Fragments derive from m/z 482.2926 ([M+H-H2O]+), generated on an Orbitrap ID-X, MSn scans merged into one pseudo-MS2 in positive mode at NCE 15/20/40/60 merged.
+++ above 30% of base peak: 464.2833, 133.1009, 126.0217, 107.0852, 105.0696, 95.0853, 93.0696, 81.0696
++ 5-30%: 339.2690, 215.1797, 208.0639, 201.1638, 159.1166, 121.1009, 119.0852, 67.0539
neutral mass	499.2968
formula	C26H45NO6S
fragments	464.2833 C26H42NO4S+, 126.0217 C2H8NO3S+, 107.0852 C8H11+, 105.0696 C8H9+, 81.0696 C6H9+
smiles	CC(CCC(=O)NCCS(=O)(=O)O)C1CCC2C3C(O)CC4CC(O)CCC4(C)C3CCC12C
main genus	Homo
